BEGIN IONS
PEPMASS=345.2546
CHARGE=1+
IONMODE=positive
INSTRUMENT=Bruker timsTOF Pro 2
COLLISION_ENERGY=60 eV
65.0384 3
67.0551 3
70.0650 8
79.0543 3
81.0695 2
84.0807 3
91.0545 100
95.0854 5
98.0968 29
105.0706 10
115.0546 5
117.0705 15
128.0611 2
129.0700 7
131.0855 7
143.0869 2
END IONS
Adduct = [M+H]+
Neutral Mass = 344.2464
Precursor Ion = C21H33N2O2+
Fragments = 117.0705 C9H9+; 98.0968 C6H12N+; 91.0545 C7H7+
Diagnostic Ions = 91.0545 = benzyl/tropylium, 84.0807 = tetrahydropyridinium (piperidine type)
Formula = C21H32N2O2
Rdbe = 7
Groups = carboxylic acid, tertiary amine, benzene ring, piperidine
Smiles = C1CC(c2ccccc2)CCC1CN1CCC(N(C)CC(=O)O)CC1
